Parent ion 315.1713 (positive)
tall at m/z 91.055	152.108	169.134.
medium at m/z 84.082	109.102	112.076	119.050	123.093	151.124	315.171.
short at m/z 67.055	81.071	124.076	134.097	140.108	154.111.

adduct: [M+H]+
formula: C18H22N2O3
fragments: 169.134 C9H17N2O+, 119.050 C8H7O+, 91.055 C7H7+
diagnostic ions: 91.055 = benzyl/tropylium
groups: benzene ring
name: rac-3-[(2R,3S)-2-tert-butyloxolan-3-yl]-5-(2,3-dihydro-1-benzofuran-2-yl)-1,2,4-oxadiazole
smiles: CC(C)(C)C1OCCC1c1noc(C2Cc3ccccc3O2)n1
instrument: Bruker timsTOF Pro 2
collision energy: stepped 20/40/60 eV
ccs: 173.4
